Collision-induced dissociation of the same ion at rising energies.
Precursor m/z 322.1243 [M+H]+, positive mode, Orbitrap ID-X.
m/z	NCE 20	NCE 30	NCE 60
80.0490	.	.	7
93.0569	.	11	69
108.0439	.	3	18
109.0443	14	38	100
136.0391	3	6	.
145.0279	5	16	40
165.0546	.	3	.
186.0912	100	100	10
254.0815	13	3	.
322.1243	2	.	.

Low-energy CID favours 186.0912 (C12H12NO+), whereas high-energy CID favours 109.0443 (C7H6F+).
Determine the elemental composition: C20H16FNO2. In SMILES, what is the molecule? O=C(Cc1cccc(F)c1)Nc1ccccc1Oc1ccccc1.
